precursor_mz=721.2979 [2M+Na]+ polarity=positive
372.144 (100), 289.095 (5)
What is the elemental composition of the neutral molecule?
C19H19N5O2
Q: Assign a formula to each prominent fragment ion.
372.144 C19H19N5NaO2+
Title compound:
N-[2-(1-cyclopropyl-1H-1,2,3,4-tetrazol-5-yl)phenyl]-2-(2-methylphenoxy)acetamide
Proposed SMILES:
Cc1ccccc1OCC(=O)Nc1ccccc1-c1nnnn1C1CC1
Instrument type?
Bruker timsTOF Pro 2
Energy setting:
20/40/60 eV combined
CCS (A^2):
264.7
